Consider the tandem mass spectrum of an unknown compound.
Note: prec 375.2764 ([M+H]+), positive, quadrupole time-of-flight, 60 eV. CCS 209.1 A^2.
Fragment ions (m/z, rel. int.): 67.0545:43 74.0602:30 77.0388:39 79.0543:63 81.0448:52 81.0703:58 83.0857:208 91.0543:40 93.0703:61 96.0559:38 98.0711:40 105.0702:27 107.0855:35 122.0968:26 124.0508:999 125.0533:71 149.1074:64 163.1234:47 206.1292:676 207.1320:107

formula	C21H34N4O2
groups	urea, pyrazole
smiles	Cn1cc(NC(=O)NC2CCOC3(CCCCC3)C2)c(C2CCCCC2)n1
name	3-(3-cyclohexyl-1-methyl-1H-pyrazol-4-yl)-1-{1-oxaspiro[5.5]undecan-4-yl}urea
